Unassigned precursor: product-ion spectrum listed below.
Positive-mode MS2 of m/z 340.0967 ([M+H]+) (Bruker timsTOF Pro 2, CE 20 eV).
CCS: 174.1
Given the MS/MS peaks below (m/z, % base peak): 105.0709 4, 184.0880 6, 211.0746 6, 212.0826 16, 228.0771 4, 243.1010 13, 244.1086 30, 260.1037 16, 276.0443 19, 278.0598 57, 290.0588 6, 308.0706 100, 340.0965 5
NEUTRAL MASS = 339.0889
PRECURSOR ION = C14H18N3O5S+
FRAGMENTS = 308.0706 C13H14N3O4S+, 290.0588 C13H12N3O3S+, 278.0598 C12H12N3O3S+, 276.0443 C12H10N3O3S+, 105.0709 C8H9+
NEUTRAL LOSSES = CH4O (methanol) to 308.0706
FORMULA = C14H17N3O5S
RDBE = 8
GROUPS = ester; methoxy; aniline nitrogen; sulfonamide; benzene ring; pyrazole
SMILES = c1c(COC)cccc1S(=O)(=O)Nc1cc(C(=O)OC)nn1C
